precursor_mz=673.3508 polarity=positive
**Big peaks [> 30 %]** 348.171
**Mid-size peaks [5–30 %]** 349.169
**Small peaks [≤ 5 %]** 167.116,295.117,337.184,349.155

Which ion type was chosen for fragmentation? [2M+Na]+. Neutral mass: 325.1802. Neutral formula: C16H24FN3O3. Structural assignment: CN(CC(=O)NC(C)(C)C)C(=O)NCCOc1ccc(F)cc1. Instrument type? Bruker timsTOF Pro 2. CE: stepped 20/40/60 eV. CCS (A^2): 250.4.
